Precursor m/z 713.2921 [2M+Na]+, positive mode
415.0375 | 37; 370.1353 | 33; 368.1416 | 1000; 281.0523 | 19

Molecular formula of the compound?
C18H23N3O2S
Instrument:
Bruker timsTOF Pro 2
CE:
40 eV
Collision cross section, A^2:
251.5
